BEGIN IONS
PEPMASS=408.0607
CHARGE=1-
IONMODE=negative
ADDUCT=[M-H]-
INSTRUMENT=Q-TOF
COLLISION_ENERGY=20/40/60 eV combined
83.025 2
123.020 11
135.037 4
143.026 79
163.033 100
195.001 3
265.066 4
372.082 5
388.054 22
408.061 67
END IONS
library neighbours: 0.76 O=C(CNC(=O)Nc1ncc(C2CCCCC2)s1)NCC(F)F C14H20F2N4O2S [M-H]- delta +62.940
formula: C15H18ClF2N3O4S
precursor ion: C15H17ClF2N3O4S-
fragments: 388.054 C15H16ClFN3O4S-, 372.082 C15H16F2N3O4S-, 265.066 C12H13N2O3S-, 143.026 C5H4FN2O2-, 123.020 C5H3N2O2-
neutral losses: FH (hydrogen fluoride) to 388.054, ClH (hydrogen chloride) to 372.082
rdbe: 7
smiles: O=C(CNC(=O)c1cc(S(=O)(=O)N2CCCC2)ccc1Cl)NCC(F)F
